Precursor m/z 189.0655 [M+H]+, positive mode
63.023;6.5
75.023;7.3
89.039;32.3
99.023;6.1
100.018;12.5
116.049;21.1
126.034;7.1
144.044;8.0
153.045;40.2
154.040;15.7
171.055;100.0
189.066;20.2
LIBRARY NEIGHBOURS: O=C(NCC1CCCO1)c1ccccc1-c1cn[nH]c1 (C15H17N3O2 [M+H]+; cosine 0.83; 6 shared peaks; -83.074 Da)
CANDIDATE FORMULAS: C7H12ClF3 (+1.4 ppm), C10H8N2O2 (-1.9 ppm), C5H9ClN6 (+2.7 ppm)
FORMULA: C10H8N2O2
FRAGMENTS: 171.055 C10H7N2O+, 153.045 C10H5N2+, 126.034 C9H4N+, 89.039 C7H5+, 75.023 C6H3+
NEUTRAL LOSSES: H2O (water) to 171.055, H4O2 (two waters) to 153.045
SMILES: O=C(O)c1ccccc1-c1cn[nH]c1
NAME: 2-(1H-pyrazol-4-yl)benzoic acid
INSTRUMENT: Orbitrap ID-X, MSn scans merged into one pseudo-MS2
COLLISION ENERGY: stepped or merged NCE 20/30/40/60
